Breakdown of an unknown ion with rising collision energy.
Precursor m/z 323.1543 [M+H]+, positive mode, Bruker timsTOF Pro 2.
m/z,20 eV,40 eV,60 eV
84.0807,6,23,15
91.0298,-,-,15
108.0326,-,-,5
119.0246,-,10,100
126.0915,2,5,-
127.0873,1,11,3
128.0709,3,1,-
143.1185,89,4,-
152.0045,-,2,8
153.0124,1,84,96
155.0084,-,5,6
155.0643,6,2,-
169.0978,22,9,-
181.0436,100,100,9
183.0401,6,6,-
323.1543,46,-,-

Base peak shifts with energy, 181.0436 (C8H9N2OS+) first, then 119.0246 (C6H3N2O+) at the top of the ramp.
fragments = 181.0436 C8H9N2OS+, 169.0978 C8H13N2O2+, 153.0124 C6H5N2OS+, 143.1185 C7H15N2O+, 127.0873 C6H11N2O+, 119.0246 C6H3N2O+, 91.0298 C5H3N2+, 84.0807 C5H10N+
formula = C15H22N4O2S
smiles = CCSc1ccc(NC(=O)N2CCCC(NC(C)=O)C2)cn1
